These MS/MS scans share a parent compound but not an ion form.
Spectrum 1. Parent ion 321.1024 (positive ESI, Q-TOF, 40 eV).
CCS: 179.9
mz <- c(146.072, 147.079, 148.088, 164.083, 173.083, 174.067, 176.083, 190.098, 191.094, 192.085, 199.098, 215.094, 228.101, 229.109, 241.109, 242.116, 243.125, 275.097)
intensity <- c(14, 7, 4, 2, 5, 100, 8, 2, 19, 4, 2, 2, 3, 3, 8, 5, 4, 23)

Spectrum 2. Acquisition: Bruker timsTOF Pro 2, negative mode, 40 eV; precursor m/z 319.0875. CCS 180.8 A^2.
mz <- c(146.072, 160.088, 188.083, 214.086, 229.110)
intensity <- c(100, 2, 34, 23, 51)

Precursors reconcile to 320.0951 from 321.1024 as [M+H]+; 320.0948 from 319.0875 as [M-H]-.
Question: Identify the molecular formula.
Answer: C14H16N4O3S
Question: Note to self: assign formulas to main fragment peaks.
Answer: from the [M+H]+ precursor, 275.097 C13H15N4OS+, 191.094 C9H11N4O+, 176.083 C9H10N3O+, 174.067 C9H8N3O+, 146.072 C8H8N3+
Question: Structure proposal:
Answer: Cc1nn(C)c2ncc(C(=O)NC3(C(=O)O)CCSC3)cc12
